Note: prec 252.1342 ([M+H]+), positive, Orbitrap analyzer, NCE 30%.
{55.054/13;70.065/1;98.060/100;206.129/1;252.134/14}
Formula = C12H17N3O3
Fragments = 98.060 C5H8NO+, 55.054 C4H7+
Smiles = O=C(c1nnc(C2CCOCC2)o1)N1CCCC1
